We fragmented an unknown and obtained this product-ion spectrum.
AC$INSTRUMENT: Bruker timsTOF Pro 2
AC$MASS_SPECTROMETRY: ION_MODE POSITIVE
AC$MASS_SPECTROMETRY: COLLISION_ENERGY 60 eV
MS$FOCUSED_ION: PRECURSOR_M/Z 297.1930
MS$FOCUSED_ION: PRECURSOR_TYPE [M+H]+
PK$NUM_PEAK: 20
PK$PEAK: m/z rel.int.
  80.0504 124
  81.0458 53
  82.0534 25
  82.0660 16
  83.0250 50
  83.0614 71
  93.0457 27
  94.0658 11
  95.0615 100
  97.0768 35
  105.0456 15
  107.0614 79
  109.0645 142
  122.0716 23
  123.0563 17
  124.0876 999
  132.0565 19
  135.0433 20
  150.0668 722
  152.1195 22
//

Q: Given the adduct [M+H]+, what is the neutral mass? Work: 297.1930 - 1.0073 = 296.1857 Da.
formula_candidates=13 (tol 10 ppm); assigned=C14H24N4O3; error=+3.0 ppm; rdbe=5
Interpreting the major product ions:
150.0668 C7H8N3O+, loss of C7H17NO2
124.0876 C6H10N3+, loss of C8H15NO3
107.0614 C6H7N2+, loss of C8H18N2O3
95.0615 C5H7N2+, loss of C9H18N2O3
80.0504 C5H6N+, loss of C9H19N3O3
Spectrum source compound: COCCC(CO)NC(=O)Nc1cc(C2CCC2)nn1C, C14H24N4O3.
